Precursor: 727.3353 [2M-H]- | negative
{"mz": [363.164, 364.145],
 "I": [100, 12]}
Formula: C18H22F2N4O2
Precursor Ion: C36H43F4N8O4-
Fragments: 363.164 C18H21F2N4O2-
Instrument: Bruker timsTOF Pro 2
Collision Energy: 40 eV
Ccs: 254.9
